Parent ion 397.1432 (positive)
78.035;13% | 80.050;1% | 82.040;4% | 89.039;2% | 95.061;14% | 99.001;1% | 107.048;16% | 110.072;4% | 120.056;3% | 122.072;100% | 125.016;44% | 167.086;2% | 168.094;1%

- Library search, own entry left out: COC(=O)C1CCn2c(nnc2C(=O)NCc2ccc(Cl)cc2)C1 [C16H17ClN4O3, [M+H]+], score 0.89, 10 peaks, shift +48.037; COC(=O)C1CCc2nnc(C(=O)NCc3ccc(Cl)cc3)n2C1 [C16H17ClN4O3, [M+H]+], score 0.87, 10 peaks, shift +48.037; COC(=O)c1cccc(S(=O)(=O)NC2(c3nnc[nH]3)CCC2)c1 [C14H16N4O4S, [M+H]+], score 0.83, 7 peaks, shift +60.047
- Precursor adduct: [M+H]+
- Formulas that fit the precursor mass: C16H18F2N6O4 (+0.4 ppm), C21H21ClN4O2 (+1.6 ppm), C17H29ClO6S (-3.6 ppm), C11H27ClF2N6OS2 (+3.8 ppm); 161 CHNOPSFCl formulas within 10 ppm
- Which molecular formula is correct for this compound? C21H21ClN4O2
- Exercise: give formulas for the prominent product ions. 125.016 C7H6Cl+; 122.072 C6H8N3+; 107.048 C7H7O+
- Structure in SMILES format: O=C(Cc1cccc(OCc2ccc(Cl)cc2)c1)NC1(c2nnc[nH]2)CCC1
- Which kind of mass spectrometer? Bruker timsTOF Pro 2
- Energy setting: 60 eV
- CCS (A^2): 186.7
